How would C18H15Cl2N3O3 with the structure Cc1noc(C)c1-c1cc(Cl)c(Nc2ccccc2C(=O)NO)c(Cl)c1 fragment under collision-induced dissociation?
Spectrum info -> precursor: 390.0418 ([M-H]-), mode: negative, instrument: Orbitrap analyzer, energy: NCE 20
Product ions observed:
390.040 44 C18H14Cl2N3O3-
318.087 73 C18H12N3O3-
290.092 100 C17H12N3O2-
277.060 14
275.069 17
249.066 15
185.035 63
